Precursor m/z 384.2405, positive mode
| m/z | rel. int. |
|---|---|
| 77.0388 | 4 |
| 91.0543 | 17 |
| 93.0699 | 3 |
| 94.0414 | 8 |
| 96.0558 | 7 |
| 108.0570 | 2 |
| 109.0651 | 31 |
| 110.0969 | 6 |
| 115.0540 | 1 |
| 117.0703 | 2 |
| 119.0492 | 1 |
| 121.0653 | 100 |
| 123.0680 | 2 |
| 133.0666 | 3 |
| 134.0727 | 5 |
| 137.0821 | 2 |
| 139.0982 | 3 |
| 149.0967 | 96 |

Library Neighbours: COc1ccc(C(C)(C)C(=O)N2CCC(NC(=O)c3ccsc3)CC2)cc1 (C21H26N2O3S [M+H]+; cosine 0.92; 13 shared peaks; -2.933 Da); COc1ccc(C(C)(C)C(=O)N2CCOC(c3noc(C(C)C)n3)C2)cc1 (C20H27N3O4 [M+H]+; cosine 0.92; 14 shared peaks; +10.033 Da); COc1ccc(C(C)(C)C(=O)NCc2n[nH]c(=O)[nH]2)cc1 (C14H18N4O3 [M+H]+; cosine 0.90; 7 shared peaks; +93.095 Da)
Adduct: [M+H]+
Candidate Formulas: C15H35Cl2N7 (+0.3 ppm), C21H29N5O2 (+2.9 ppm), C13H34ClN9S (-3.7 ppm); 35 CHNOPSFCl formulas within 10 ppm
Formula: C21H29N5O2
Fragments: 149.0967 C10H13O+, 121.0653 C8H9O+, 109.0651 C7H9O+
Diagnostic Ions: 77.0388 = phenyl
Smiles: COc1ccc(C(C)(C)C(=O)N2CCC(N(C)Cc3nccc(N)n3)C2)cc1
Instrument: Bruker timsTOF Pro 2
Collision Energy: 60 eV
Ccs: 191.4
